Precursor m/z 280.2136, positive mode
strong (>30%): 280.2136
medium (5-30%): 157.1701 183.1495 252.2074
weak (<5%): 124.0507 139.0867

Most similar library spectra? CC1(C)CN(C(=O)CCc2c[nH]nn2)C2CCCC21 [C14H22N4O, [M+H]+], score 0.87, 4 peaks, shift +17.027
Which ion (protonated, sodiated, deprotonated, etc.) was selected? [M+H]+
Which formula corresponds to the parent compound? C14H25N5O
Instrument: Orbitrap ID-X
Collision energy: 15% (normalized)
